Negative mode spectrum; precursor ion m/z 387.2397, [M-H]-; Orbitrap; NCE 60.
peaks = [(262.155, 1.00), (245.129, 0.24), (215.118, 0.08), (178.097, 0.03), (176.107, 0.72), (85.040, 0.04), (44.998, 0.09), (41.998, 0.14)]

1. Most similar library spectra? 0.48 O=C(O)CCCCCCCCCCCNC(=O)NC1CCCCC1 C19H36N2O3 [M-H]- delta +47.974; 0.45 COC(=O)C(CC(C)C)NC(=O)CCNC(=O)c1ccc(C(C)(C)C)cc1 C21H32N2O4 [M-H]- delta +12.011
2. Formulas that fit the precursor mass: C19H34F2N4S (-0.6 ppm), C16H33ClN8O (+1.0 ppm), C21H32N4O3 (-1.2 ppm), C15H33N8O2P (+1.5 ppm), C18H33FN4O4 (-4.1 ppm); 17 CHNOPSFCl formulas within 5 ppm
3. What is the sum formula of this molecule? C21H32N4O3
4. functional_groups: amide; urea; benzene ring
5. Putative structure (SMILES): CC(C)(C)C(=O)Nc1ccc(C(=O)NCCNC(=O)NC2CCCCC2)cc1
